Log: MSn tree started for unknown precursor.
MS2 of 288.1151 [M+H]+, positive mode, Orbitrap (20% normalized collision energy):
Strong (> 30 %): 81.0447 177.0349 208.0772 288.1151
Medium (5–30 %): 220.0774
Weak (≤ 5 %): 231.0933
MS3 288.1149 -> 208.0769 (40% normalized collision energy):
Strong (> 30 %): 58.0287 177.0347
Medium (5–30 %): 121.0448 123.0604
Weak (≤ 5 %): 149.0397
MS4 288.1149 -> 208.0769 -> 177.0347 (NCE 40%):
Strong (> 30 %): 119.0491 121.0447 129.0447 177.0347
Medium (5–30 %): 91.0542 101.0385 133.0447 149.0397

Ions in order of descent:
C15H15FN3O2+ -(C4H4N2)-> C11H11FNO2+ -(CH5N)-> C10H6FO2+
1. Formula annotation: C15H14FN3O2
2. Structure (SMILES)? Cc1c(C(=O)N(C)Cc2cn[nH]c2)oc2ccc(F)cc12
